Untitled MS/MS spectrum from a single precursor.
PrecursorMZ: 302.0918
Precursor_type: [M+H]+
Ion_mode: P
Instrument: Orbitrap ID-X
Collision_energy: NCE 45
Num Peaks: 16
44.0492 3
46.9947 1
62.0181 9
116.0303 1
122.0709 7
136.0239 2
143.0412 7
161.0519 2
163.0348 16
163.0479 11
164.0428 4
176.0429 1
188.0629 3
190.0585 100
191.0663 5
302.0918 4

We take [M+H]+, so the intact neutral weighs 302.0918 - 1.0073 = 301.0845 Da.
Got 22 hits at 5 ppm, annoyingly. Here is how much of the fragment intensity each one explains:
C8H9F2N9O2 -0.7 ppm, 94%
C10H21ClFN3S2 -1.4 ppm, 87%
C13H11F4N3O +2.3 ppm, 94%
C11H8FN9O +3.1 ppm, 86%
C11H11N9S -4.3 ppm, 92%
Candidates C13H11F4N3O and C8H9F2N9O2 explain the spectrum equally; C13H11F4N3O is correct (+2.3 ppm, RDBE 8).
Subformula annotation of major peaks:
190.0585 C7H7F3N3+, loss of C6H5FO
164.0428 C5H5F3N3+, loss of C8H7FO
143.0412 C6H5F2N2+, loss of C7H7F2NO
122.0709 C6H8N3+, loss of C7H4F4O
44.0492 C2H6N+, loss of C11H6F4N2O
Proposed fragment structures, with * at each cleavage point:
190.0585 *CCNc1cc(C(F)(F)F)ncn1
164.0428 *Nc1cc(C(F)(F)F)ncn1
122.0709 *CCNc1cc(*)ncn1
The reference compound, Fc1ccc(OCCNc2cc(C(F)(F)F)ncn2)cc1, has the formula C13H11F4N3O.
